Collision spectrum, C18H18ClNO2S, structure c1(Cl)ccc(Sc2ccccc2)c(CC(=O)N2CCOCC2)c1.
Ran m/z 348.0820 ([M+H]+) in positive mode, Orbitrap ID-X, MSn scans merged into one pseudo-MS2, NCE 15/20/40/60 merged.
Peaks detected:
| m/z | rel. int. | ion |
|---|---|---|
| 348.0816 | 86 | C18H19ClNO2S+ |
| 261.0134 | 770 | C14H10ClOS+ |
| 233.0186 | 714 | C13H10ClS+ |
| 231.0030 | 944 | C13H8ClS+ |
| 199.0307 | 179 |  |
| 198.0497 | 506 | C13H10S+ |
| 197.0418 | 999 | C13H9S+ |
| 196.0340 | 175 | C13H8S+ |
| 195.0262 | 129 | C13H7S+ |
| 165.0698 | 252 |  |
| 164.0619 | 44 |  |
| 163.0541 | 38 |  |
| 153.0697 | 41 |  |
| 152.0619 | 138 |  |
| 88.0754 | 162 | C4H10NO+ |
